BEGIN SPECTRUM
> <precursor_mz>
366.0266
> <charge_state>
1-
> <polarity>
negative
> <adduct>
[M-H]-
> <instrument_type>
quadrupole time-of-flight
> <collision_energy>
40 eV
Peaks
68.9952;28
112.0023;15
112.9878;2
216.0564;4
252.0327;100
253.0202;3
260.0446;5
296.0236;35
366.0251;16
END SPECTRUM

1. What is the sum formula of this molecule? C16H9ClF3N3O2
2. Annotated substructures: amide; phenol; benzene ring; trifluoromethyl; aryl chloride
3. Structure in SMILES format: O=C(Nc1cc(Cl)ccc1-c1nc2ccccc2nc1O)C(F)(F)F
